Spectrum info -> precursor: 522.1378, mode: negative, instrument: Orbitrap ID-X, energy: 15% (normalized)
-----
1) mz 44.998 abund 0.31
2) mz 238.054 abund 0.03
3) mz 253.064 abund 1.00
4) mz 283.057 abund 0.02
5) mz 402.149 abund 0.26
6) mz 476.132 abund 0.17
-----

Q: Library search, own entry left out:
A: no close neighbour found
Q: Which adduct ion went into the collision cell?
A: [M+HCOO]-
Q: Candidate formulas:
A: C16H26F3N3O8S (+0.7 ppm), C22H27N3O5S2 (+0.8 ppm), C20H19ClF3N9 (-1.7 ppm); 158 CHNOPSFCl formulas within 5 ppm
Q: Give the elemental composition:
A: C22H27N3O5S2
Q: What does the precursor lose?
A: CH2O2 (formic acid from the adduct) to 476.132
Q: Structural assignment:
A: CCCCN1C(SCC(=O)NCc2cccc(OC)c2OC)=NS(=O)(=O)c2ccccc21
